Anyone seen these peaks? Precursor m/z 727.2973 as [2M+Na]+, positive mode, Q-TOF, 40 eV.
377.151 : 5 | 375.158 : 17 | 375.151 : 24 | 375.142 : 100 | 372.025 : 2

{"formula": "C19H20N4O3", "rdbe": "12"}
